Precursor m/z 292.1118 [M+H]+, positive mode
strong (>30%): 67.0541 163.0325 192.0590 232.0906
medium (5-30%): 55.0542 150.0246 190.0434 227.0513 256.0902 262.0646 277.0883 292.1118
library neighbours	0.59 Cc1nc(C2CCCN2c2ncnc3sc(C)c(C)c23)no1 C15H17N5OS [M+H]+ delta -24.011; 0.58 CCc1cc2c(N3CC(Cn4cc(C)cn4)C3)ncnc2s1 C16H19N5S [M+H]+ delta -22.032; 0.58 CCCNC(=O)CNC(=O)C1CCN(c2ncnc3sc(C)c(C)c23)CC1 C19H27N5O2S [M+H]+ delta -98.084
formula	C14H17N3O2S
rdbe	8
smiles	CCc1cc2c(N3CC(C)C(C(=O)O)C3)ncnc2s1
instrument	Orbitrap ID-X
collision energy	NCE 60%
